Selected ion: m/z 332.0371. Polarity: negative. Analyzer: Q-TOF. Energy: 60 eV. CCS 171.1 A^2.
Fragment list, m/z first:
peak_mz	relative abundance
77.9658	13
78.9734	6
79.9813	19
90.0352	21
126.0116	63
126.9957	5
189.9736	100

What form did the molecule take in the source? [M-H]-. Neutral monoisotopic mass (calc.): 333.0438. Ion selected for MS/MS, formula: C13H15ClNO5S-. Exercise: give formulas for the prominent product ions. 189.9736 C6H5ClNO2S-, 90.0352 C6H4N-, 79.9813 H2NO2S-. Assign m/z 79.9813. H2NO2S-. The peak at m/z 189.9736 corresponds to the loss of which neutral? C7H10O3. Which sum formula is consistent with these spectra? C13H16ClNO5S. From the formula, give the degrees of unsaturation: 6. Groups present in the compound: carboxylic acid; sulfonamide; benzene ring; aryl chloride. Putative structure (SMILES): O=C(O)C1(CNS(=O)(=O)c2cccc(Cl)c2)CCOCC1.
